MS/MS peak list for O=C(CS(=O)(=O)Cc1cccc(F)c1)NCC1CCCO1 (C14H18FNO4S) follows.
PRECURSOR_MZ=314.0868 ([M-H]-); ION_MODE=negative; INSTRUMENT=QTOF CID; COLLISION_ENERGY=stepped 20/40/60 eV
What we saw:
63.963=367 = O2S-,77.978=28 = CH2O2S-,123.062=802,134.999=68 = C3H5NO3S-,162.023=40 = C5H8NO3S-,166.066=35,172.000=48 = C7H5FO2S-,187.023=1000 = C8H8FO2S-,205.042=677 = C7H11NO4S-,250.124=102,314.088=1000 = C14H17FNO4S-
CCS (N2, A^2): 170.7
